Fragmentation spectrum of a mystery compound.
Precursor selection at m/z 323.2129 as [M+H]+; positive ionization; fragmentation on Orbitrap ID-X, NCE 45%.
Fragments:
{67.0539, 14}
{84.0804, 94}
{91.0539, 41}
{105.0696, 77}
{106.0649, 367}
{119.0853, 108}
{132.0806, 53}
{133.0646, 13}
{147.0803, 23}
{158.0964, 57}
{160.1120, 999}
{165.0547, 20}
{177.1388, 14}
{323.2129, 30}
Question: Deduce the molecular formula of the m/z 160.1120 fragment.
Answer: C11H14N+
Question: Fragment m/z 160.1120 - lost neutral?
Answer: C10H13NO
Question: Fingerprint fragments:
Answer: 91.0539 = benzyl/tropylium
Question: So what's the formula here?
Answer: C21H26N2O
Question: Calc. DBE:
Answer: 10
Question: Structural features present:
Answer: amide; aniline nitrogen; benzene ring; pyrrolidine
Question: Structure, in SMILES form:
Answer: Cc1ccccc1CCC(=O)NCC1CCCN1c1ccccc1
